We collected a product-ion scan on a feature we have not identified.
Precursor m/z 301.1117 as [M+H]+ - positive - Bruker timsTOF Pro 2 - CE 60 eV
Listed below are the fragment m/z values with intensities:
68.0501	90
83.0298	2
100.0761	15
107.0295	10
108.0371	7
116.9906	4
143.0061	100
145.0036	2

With [M+H]+ as the ion type, we get M = 301.1117 - 1.0073 = 300.1044.
Entry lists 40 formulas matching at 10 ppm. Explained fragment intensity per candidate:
C14H18ClFN2O2 +1.1 ppm, 99%
C13H18FN2O3P +1.7 ppm, 99%
C12H14F2N4O3 +3.4 ppm, 54%
C15H13FN4O2 +7.2 ppm, 55%
Product-ion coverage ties C14H18ClFN2O2 with C13H18FN2O3P; formula assigned as C14H18ClFN2O2 (+1.1 ppm, RDBE 6).
Identify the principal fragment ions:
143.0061 C7H5ClF+, loss of C7H14N2O2
108.0371 C7H5F+, loss of C7H14ClN2O2
107.0295 C7H4F+, loss of C7H15ClN2O2
100.0761 C5H10NO+, loss of C9H9ClFNO
68.0501 C4H6N+, loss of C10H13ClFNO2
Annotation: COC1CNC(C(=O)N(C)Cc2ccc(F)cc2Cl)C1, C14H18ClFN2O2
